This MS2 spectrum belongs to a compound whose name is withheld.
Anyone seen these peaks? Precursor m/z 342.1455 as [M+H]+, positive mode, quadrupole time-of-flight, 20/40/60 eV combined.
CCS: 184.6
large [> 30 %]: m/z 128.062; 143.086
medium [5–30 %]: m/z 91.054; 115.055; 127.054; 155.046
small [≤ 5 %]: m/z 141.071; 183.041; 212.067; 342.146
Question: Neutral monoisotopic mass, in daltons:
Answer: 341.1376
Question: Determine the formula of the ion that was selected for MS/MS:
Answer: C18H20N3O4+
Question: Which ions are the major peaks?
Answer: 155.046 C6H7N2O3+; 143.086 C11H11+; 128.062 C10H8+; 127.054 C10H7+; 115.055 C9H7+
Question: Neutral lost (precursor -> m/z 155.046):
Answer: C12H13NO
Question: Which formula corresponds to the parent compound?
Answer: C18H19N3O4
Question: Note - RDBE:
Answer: 11
Question: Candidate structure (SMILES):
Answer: CCN1C(=O)C(=O)N(CC(=O)N2CC=C(c3ccccc3)CC2)C1=O
Question: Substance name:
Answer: 1-ethyl-3-[2-oxo-2-(4-phenyl-1,2,3,6-tetrahydropyridin-1-yl)ethyl]imidazolidine-2,4,5-trione
